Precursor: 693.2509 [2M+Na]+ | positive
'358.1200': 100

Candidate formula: C16H21N3O3S. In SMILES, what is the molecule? COc1ccc(-c2nnc(SCC3CCCCO3)[nH]2)c(OC)c1. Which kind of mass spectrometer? Bruker timsTOF Pro 2. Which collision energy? 60 eV. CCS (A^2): 248.6.
